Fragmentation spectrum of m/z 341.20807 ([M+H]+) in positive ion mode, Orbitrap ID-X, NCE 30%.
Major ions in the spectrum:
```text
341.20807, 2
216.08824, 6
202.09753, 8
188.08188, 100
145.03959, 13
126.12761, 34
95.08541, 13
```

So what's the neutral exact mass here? 340.2012. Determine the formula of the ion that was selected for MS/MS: C18H25N6O+. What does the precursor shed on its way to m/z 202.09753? C7H13N3. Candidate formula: C18H24N6O. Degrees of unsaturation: 10. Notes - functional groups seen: amide, tertiary amine, pyridine, piperazine. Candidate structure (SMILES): CN1CCN(C(=O)c2cncc(-n3ccnn3)c2)C2(CCCCC2)C1.
